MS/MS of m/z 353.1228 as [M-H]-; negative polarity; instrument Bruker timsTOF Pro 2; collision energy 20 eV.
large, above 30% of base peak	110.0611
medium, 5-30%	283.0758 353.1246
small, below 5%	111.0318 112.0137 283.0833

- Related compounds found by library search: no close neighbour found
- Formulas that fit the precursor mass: C21H20ClFN2 (+0.5 ppm), C16H17F3N4O2 (-0.8 ppm), C12H21F2N4O4P (+9.1 ppm); 86 CHNOPSFCl formulas within 10 ppm
- Assigned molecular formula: C16H17F3N4O2
- Give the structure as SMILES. O=C(NCCc1ccc(C(F)(F)F)cc1)c1cn(C2CCOC2)nn1
